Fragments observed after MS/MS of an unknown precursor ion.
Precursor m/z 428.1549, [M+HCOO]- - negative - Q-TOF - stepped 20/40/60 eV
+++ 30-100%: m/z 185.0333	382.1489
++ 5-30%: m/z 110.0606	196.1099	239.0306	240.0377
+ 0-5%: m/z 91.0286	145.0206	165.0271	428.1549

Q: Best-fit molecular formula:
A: C17H20F3N5O2
Q: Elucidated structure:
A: NCCNC(=O)C1CCCN(C(=O)c2c(C(F)(F)F)nc3ccccn23)C1
